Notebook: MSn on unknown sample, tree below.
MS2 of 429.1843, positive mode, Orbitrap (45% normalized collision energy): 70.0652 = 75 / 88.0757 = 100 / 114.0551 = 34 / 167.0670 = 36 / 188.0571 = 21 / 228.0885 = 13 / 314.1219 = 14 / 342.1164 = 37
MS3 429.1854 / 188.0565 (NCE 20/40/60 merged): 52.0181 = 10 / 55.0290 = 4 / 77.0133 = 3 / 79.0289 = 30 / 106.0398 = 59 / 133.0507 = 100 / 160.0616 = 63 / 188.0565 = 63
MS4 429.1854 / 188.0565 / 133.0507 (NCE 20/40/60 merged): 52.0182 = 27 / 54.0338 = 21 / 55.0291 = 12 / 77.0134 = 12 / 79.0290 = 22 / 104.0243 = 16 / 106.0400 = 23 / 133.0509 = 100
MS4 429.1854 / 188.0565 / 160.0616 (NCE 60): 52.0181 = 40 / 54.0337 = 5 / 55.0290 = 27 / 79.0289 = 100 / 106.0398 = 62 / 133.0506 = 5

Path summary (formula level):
C21H23F2N6O2+, minus C13H17F2NO gives C8H6N5O+, minus C2HNO gives C6H5N4+
C21H23F2N6O2+, minus C13H17F2NO gives C8H6N5O+, minus CO gives C7H6N5+
Question: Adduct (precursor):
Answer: [M+H]+
Question: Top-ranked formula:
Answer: C21H22F2N6O2
Question: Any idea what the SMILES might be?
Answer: O=C(Nc1cnn2ccc(N3CCCC3c3cc(F)ccc3F)nc12)N1CCC(O)C1
Question: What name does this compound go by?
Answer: Larotrectinib
